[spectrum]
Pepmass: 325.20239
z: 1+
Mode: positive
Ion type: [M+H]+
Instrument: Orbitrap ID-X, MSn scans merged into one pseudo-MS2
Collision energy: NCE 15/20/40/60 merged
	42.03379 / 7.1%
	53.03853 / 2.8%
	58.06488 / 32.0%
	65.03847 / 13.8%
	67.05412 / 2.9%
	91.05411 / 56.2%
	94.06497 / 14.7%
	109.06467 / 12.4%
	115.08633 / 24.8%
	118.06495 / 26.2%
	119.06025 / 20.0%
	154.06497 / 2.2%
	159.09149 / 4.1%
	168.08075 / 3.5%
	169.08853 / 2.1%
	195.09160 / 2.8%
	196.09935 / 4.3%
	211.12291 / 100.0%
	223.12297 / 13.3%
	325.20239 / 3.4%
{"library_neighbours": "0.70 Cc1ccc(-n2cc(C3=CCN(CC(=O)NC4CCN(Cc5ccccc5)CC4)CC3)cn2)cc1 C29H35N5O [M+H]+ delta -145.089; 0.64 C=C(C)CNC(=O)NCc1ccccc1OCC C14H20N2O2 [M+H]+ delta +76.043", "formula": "C19H24N4O", "smiles": "CCNC(=O)CN1CC=C(c2cnn(-c3ccc(C)cc3)c2)CC1"}
